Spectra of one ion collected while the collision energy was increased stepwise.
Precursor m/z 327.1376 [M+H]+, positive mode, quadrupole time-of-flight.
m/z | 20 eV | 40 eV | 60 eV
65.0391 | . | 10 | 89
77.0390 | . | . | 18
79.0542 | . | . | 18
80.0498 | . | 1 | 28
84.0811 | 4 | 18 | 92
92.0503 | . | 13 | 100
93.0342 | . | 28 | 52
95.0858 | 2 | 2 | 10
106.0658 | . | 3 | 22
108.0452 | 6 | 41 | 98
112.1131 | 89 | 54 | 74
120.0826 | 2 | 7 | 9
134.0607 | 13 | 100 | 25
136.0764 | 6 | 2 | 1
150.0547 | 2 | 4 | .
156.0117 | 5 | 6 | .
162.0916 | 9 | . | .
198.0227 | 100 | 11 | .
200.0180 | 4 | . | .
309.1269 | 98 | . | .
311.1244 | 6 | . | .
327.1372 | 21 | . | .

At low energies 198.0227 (C8H8NO3S+) dominates the spectrum; 92.0503 (C6H6N+) does so at high energies.
1. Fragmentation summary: 309.1269 C15H21N2O3S+, 198.0227 C8H8NO3S+, 134.0607 C8H8NO+, 112.1131 C7H14N+, 106.0658 C7H8N+, 95.0858 C7H11+, 93.0342 C6H5O+, 92.0503 C6H6N+
2. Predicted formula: C15H22N2O4S
3. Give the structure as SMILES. CC(=O)Nc1ccc(S(=O)(=O)N2CCCCC2C(C)O)cc1
